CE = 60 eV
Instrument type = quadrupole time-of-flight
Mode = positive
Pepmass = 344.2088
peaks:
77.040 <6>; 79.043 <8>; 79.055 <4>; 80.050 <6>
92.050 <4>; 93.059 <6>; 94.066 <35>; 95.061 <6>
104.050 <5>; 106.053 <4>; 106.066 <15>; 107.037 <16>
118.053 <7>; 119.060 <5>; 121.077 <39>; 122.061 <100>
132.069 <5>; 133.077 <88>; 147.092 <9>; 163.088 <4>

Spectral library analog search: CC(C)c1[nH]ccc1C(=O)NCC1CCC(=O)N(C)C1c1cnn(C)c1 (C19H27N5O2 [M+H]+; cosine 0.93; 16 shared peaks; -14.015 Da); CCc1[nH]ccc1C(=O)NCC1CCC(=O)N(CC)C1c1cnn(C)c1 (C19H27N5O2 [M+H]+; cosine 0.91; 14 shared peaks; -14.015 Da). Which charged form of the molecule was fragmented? [M+H]+. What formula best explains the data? C18H25N5O2. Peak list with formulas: 147.092 C9H11N2+; 133.077 C8H9N2+; 122.061 C7H8NO+; 121.077 C7H9N2+; 118.053 C7H6N2+; 106.066 C7H8N+; 94.066 C6H8N+; 79.043 C5H5N+. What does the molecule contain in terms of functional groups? amide, lactam, pyrazole. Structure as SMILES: CCc1[nH]ccc1C(=O)NCC1CCC(=O)N(C)C1c1cnn(C)c1.
